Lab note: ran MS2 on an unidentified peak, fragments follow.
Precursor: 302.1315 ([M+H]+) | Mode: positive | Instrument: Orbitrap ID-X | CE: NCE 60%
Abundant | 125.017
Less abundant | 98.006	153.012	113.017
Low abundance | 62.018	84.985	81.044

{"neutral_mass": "301.1249", "precursor_ion": "C16H20N3OS+", "formula": "C16H19N3OS", "groups": "amide, thioether, benzene ring, pyrimidine", "smiles": "CCC(C)c1ccc(NC(=O)CSc2ncccn2)cc1"}
